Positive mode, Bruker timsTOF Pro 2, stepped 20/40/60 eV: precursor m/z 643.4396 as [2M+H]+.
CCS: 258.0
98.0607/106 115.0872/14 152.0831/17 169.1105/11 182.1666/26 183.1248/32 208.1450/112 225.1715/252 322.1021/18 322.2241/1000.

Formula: C16H27N5O2
Groups: lactam; urea; pyrazole
Smiles: CC(C)Cn1ncc(NC(=O)NC2CC(=O)N(C)C2)c1C(C)C
